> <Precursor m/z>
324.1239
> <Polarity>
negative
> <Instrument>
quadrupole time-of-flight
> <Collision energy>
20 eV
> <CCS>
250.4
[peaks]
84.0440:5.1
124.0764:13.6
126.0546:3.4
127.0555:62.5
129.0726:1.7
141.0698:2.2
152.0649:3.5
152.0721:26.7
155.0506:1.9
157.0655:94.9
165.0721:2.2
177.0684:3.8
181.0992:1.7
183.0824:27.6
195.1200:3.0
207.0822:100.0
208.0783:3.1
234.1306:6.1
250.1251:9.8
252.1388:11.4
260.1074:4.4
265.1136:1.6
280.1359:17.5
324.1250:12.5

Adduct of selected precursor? [M-H]-
What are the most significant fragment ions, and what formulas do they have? 280.1359 C18H18NO2-; 252.1388 C17H18NO-; 250.1251 C17H16NO-; 183.0824 C13H11O-; 157.0655 C11H9O-; 152.0721 C8H10NO2-; 127.0555 C10H7-; 124.0764 C7H10NO-
From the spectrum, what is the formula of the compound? C19H19NO4
Note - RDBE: 11
Structural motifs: carboxylic acid; amide; benzene ring
Structural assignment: O=C(O)C1(C(=O)N2CC(OCc3cccc4ccccc34)C2)CC1
Known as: 1-{3-[(naphthalen-1-yl)methoxy]azetidine-1-carbonyl}cyclopropane-1-carboxylic acid
